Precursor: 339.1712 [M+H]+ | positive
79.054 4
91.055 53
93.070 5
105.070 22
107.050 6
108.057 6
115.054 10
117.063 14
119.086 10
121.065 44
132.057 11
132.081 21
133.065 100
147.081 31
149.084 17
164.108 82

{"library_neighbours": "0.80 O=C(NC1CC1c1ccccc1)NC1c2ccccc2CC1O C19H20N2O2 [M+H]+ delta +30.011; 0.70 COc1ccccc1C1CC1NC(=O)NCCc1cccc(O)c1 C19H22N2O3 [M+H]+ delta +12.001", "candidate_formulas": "C13H28ClN4O2P (+0.2 ppm), C14H28Cl2N4O (-0.3 ppm), C20H22N2O3 (+2.6 ppm), C12H27ClN6OS (-4.8 ppm), C15H22F4N2O2 (+6.5 ppm); 45 CHNOPSFCl formulas within 10 ppm", "formula": "C20H22N2O3", "fragments": "164.108 C10H14NO+; 133.065 C9H9O+; 91.055 C7H7+", "name": "1-(2-hydroxy-2,3-dihydro-1H-inden-1-yl)-3-[2-(2-methoxyphenyl)cyclopropyl]urea", "smiles": "O(C)c1ccccc1C1CC1NC(=O)NC1c2ccccc2CC1O", "instrument": "Bruker timsTOF Pro 2", "collision_energy": "40 eV", "ccs": "181.6"}
